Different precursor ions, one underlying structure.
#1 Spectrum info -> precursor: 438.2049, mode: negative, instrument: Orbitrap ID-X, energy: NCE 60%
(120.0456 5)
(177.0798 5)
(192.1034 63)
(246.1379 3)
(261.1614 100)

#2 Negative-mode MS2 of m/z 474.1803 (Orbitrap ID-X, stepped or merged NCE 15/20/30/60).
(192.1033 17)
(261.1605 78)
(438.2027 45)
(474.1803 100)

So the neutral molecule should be 439.2122 from 438.2049 as [M-H]-, 439.2109 from 474.1803 as [M+Cl]-.
Q: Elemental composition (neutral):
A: C24H29N3O5
Q: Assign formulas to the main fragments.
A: from the [M-H]- precursor, 261.1614 C15H21N2O2-, 192.1034 C11H14NO2-, 177.0798 C10H11NO2-, 120.0456 C7H6NO-
Q: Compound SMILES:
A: C(=O)(Nc1ccc2c(c1)OCCO2)N1CCCC(C)(C(=O)NCc2cccc(OC)c2)C1
Q: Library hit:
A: N1-(2,3-DIHYDRO-1,4-BENZODIOXIN-6-YL)-N3-[(3-METHOXYPHENYL)METHYL]-3-METHYLPIPERIDINE-1,3-DICARBOXAMIDE
